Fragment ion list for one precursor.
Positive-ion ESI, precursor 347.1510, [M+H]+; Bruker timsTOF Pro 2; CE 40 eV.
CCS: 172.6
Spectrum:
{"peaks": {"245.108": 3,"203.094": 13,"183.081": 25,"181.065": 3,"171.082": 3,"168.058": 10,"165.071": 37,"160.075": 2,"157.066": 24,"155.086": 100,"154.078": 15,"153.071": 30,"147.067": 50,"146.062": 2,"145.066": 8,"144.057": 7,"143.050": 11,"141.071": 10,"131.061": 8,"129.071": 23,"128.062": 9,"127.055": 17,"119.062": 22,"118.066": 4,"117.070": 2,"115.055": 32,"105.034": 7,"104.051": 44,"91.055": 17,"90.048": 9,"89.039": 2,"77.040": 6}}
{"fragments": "183.081 C13H11O+, 165.071 C13H9+, 157.066 C11H9O+, 155.086 C12H11+, 153.071 C12H9+, 147.067 C7H7N4+, 129.071 C10H9+, 115.055 C9H7+", "formula": "C20H18N4O2", "smiles": "OC(COc1cccc2ccccc12)Cn1nnc(-c2ccccc2)n1"}
